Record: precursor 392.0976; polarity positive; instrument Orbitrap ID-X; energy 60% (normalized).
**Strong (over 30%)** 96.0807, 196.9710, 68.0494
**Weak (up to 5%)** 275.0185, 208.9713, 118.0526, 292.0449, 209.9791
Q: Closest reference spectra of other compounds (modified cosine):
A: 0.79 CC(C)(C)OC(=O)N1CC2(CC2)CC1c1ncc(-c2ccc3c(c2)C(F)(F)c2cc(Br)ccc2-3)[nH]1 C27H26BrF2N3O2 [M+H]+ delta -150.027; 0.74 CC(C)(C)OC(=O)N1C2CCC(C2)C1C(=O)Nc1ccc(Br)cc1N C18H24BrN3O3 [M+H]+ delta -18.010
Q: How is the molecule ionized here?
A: [M+H]+
Q: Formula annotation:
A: C18H22BrN3O2
Q: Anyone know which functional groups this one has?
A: carbamate, benzene ring, piperidine, pyrrolidine, imidazole, aryl bromide
Q: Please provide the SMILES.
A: CC(C)(C)OC(=O)N1C2CCC(C2)C1c1nc2ccc(Br)cc2[nH]1
